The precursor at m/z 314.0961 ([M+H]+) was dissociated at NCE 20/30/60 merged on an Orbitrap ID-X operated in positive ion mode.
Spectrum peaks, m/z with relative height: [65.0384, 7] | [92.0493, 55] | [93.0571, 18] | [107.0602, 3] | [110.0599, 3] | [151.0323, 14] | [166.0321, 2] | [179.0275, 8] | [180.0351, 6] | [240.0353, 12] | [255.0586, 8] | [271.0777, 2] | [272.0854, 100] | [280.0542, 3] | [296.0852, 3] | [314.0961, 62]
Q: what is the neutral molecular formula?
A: C16H15N3O2S
Q: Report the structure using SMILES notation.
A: COc1cccc2sc(N(Cc3cccnc3)C(C)=O)nc12
